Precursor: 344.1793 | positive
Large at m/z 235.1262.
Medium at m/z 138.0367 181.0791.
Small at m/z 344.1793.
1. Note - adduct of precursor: [M+H]+
2. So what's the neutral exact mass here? 343.1718
3. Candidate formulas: C13H24F3N3O4 (+0.4 ppm), C19H25N3OS (+0.6 ppm), C15H28ClF2NO3 (-1.6 ppm), C16H23F6N (-4.2 ppm); 22 CHNOPSFCl formulas within 5 ppm
4. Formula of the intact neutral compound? C19H25N3OS
5. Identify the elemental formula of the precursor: C19H26N3OS+
6. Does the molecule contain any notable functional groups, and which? tertiary amine; pyridine; piperidine; thiazole
7. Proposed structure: Cc1cccc(OCC2CCCN(Cc3csc(C4CC4)n3)C2)n1
8. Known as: 2-({1-[(2-cyclopropyl-1,3-thiazol-4-yl)methyl]piperidin-3-yl}methoxy)-6-methylpyridine
9. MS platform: Orbitrap ID-X
10. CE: NCE 30
